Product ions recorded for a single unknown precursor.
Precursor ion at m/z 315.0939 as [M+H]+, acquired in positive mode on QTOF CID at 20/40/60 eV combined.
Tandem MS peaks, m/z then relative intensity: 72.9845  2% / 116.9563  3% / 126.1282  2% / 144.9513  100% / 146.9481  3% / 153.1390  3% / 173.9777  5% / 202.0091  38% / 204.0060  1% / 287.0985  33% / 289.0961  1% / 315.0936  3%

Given [M+H]+, one obtains M = 315.0939 - 1.0073 = 314.0866 Da.
Elemental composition C14H19ClN2O2S (+3.3 ppm, RDBE 6), picked from 67 formulas within 10 ppm.
Major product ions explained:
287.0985 C13H20ClN2OS+, loss of carbon monoxide (CO)
202.0091 C8H9ClNOS+, loss of C6H11NO
173.9777 C6H5ClNOS+, loss of C8H15NO
144.9513 C5H2ClOS+, loss of C9H18N2O
116.9563 C4H2ClS+, loss of C10H18N2O2
For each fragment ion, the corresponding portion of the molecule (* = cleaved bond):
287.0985 *NCCCN(C(=O)c1cc(Cl)cs1)C(*)CC(C)C
202.0091 *CCCN(*)C(=O)c1cc(Cl)cs1
173.9777 *CN(*)C(=O)c1cc(Cl)cs1
144.9513 *C(=O)c1cc(Cl)cs1
Taken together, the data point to CC(C)CC1C(=O)NCCCN1C(=O)c1cc(Cl)cs1 (C14H19ClN2O2S).
